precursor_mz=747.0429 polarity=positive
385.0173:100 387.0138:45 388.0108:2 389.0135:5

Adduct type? [2M+Na]+
Neutral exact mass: 362.0274
Chemical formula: C12H15ClN4O3S2
Instrument: Bruker timsTOF Pro 2
Which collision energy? 40 eV
CCS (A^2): 252.8
